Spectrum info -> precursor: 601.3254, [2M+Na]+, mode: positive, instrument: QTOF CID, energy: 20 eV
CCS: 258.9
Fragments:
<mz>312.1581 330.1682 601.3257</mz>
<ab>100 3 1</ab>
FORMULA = C17H23NO3
FRAGMENTS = 312.1581 C17H23NNaO3+
